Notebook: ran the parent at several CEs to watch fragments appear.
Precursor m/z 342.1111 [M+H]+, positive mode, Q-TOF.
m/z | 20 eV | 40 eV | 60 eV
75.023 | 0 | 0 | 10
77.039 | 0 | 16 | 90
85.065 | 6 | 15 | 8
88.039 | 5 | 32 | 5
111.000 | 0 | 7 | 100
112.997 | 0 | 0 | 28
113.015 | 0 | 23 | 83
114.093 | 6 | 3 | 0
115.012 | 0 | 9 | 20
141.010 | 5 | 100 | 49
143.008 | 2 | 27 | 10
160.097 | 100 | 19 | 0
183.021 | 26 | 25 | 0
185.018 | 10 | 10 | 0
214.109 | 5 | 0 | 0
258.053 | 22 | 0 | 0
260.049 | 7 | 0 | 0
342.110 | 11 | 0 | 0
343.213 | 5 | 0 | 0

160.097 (C7H14NO3+) is most intense at low collision energy but is overtaken by 111.000 (C6H4Cl+) at high collision energy.
Question: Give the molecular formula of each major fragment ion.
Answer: 258.053 C11H13ClNO4+, 183.021 C9H8ClO2+, 160.097 C7H14NO3+, 141.010 C7H6ClO+, 113.015 C6H6Cl+, 111.000 C6H4Cl+, 88.039 C3H6NO2+, 85.065 C5H9O+
Question: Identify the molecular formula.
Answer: C16H20ClNO5
Question: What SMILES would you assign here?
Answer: O=C(O)CN(C(=O)CCOc1ccccc1Cl)C1CCOCC1
